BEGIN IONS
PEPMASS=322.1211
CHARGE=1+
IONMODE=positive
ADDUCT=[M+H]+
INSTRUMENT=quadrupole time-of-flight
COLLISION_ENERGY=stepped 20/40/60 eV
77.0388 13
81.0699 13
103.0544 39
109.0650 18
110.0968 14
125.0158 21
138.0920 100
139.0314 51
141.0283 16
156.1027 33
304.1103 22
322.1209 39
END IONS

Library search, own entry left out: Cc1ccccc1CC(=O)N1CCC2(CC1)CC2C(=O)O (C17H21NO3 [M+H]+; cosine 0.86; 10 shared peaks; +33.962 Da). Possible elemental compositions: C18H15F4N (-0.7 ppm), C17H20ClNO3 (+2.0 ppm), C13H21F2N3S2 (-2.1 ppm), C9H17FN7O3P (+7.4 ppm); 50 CHNOPSFCl formulas within 10 ppm. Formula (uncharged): C17H20ClNO3. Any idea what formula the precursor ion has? C17H21ClNO3+. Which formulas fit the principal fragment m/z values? 304.1103 C17H19ClNO2+; 156.1027 C8H14NO2+; 139.0314 C8H8Cl+; 138.0920 C8H12NO+; 103.0544 C8H7+. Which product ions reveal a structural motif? 125.0158 = chlorobenzyl, 77.0388 = phenyl. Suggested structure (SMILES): C(Cc1ccccc1Cl)C(=O)N1CCC2(CC1)CC2C(=O)O. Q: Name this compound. 6-[3-(2-chlorophenyl)propanoyl]-6-azaspiro[2.5]octane-1-carboxylic acid.
